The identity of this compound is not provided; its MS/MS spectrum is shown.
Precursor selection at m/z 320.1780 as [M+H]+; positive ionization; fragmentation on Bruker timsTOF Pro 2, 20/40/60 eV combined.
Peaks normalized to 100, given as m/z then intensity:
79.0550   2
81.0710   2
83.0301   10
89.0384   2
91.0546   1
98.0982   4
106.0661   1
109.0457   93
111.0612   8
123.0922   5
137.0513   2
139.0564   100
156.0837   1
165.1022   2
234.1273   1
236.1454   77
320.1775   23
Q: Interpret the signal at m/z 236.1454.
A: C14H19FNO+
Q: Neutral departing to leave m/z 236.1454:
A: C3H4N2O
Q: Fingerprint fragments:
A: 109.0457 = fluorobenzyl
Q: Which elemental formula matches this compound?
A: C17H22FN3O2
Q: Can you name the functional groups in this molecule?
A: methoxy, secondary amine, benzene ring, aryl fluoride
Q: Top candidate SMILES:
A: COc1ccc(F)cc1CNC1(c2noc(C)n2)CCCCC1
Q: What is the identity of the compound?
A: N-[(5-fluoro-2-methoxyphenyl)methyl]-1-(5-methyl-1,2,4-oxadiazol-3-yl)cyclohexan-1-amine
